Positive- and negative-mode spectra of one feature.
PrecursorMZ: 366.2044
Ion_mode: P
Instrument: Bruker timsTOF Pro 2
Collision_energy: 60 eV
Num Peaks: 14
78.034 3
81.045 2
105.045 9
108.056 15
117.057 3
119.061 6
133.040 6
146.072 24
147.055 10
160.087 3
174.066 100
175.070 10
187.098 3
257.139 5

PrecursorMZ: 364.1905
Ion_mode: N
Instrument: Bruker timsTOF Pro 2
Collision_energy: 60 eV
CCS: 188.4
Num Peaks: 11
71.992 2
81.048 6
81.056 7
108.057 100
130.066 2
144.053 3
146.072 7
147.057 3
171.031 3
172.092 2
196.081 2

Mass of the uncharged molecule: 365.1971 from 366.2044 as [M+H]+, 365.1978 from 364.1905 as [M-H]-.
Which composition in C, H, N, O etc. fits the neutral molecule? C19H23N7O. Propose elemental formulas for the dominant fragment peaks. from the [M+H]+ precursor, 174.066 C9H8N3O+; 146.072 C8H8N3+; 119.061 C7H7N2+; 108.056 C5H6N3+; 105.045 C6H5N2+. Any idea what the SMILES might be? Cc1cc2ncc(C(=O)N3CCCC3Cn3cc(C4CC4)nn3)c(C)n2n1.
